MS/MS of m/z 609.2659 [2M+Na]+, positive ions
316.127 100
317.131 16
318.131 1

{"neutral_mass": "293.1376", "formula": "C14H19N3O4", "instrument": "Bruker timsTOF Pro 2", "collision_energy": "20 eV", "ccs": "228.2"}
